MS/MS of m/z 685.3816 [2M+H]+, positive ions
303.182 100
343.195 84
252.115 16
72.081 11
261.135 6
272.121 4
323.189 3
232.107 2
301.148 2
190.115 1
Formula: C16H24F2N4O2
Fragments: 272.121 C12H16F2N3O2+, 261.135 C13H17N4O2+, 72.081 C4H10N+
Smiles: CC(C)Cn1cc(NC(=O)C2CC(=O)N(C(C)C)C2)c(C(F)F)n1
Name: N-[3-(difluoromethyl)-1-(2-methylpropyl)-1H-pyrazol-4-yl]-5-oxo-1-(propan-2-yl)pyrrolidine-3-carboxamide
Instrument: Bruker timsTOF Pro 2
Collision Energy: 40 eV
Ccs: 259.8
